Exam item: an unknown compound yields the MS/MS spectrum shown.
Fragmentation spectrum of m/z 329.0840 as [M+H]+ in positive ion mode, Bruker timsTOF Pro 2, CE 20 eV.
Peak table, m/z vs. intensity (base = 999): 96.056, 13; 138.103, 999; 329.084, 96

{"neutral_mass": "328.0761", "precursor_ion": "C13H18ClN4O2S+", "fragments": "138.103 C7H12N3+", "formula": "C13H17ClN4O2S", "rdbe": "7", "groups": "sulfonamide, benzene ring, aryl chloride", "smiles": "Cc1nnc(C(NS(=O)(=O)c2ccc(Cl)cc2)C(C)C)[nH]1"}
